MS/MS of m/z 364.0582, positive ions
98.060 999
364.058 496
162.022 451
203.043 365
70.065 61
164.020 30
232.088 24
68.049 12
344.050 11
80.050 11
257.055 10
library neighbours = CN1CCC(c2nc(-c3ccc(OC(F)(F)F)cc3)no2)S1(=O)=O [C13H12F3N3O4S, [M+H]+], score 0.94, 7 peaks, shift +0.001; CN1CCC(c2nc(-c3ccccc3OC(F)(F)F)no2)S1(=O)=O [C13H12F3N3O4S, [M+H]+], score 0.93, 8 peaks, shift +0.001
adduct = [M+H]+
candidate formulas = C13H12F3N3O4S (+2.4 ppm), C7H14F5N3O6S (-3.9 ppm), C23H9NO4 (-6.2 ppm); 137 CHNOPSFCl formulas within 10 ppm
formula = C13H12F3N3O4S
groups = sulfonamide, benzene ring, aryl fluoride
smiles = CN1CCC(c2nc(-c3cc(OC(F)F)ccc3F)no2)S1(=O)=O
name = 5-{3-[5-(difluoromethoxy)-2-fluorophenyl]-1,2,4-oxadiazol-5-yl}-2-methyl-1lambda6,2-thiazolidine-1,1-dione
instrument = Bruker timsTOF Pro 2
collision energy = 20 eV
ccs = 174.5
